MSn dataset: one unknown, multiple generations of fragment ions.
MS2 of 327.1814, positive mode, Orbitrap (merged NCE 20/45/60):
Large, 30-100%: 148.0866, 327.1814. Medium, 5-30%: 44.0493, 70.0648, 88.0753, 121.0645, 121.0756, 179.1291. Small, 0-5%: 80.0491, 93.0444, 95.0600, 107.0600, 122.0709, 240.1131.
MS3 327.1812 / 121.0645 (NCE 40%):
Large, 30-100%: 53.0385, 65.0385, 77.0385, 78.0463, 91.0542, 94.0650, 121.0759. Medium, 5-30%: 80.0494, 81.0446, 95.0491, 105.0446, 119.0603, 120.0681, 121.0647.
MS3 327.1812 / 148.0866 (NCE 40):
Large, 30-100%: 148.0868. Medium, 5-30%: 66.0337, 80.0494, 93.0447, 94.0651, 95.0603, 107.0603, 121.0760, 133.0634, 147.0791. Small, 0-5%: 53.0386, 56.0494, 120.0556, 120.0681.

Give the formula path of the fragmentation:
C18H23N4O2+, minus C10H14N4O gives C8H9O+
C18H23N4O2+, minus C10H13NO2 gives C8H10N3+
Q: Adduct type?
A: [M+H]+
Q: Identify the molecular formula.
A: C18H22N4O2
Q: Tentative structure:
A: COc1cccc(CC(=O)N(C)C2CN(c3ccc(C)nn3)C2)c1
